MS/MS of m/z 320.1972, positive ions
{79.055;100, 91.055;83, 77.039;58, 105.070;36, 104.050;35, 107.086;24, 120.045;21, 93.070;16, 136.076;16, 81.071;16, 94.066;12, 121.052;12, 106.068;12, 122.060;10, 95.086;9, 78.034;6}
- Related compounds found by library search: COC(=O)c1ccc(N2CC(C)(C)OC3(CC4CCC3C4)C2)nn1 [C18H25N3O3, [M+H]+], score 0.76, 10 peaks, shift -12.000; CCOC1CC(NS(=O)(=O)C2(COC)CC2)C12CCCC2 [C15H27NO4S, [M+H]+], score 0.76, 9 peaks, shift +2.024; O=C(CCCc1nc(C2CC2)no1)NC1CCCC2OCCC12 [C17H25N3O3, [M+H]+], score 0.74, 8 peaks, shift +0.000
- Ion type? [M+H]+
- What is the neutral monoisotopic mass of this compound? 319.1896
- Formula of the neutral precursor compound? C17H25N3O3
- Fragment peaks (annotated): 91.055 C7H7+, 79.055 C6H7+, 77.039 C6H5+
- Groups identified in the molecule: alcohol, methoxy, urea, pyridine, piperidine
- Deduced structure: COc1ncccc1CCNC(=O)N1CC2CCC1C(CO)C2
- Which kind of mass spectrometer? Bruker timsTOF Pro 2
- CE: 60 eV
- CCS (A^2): 176.5
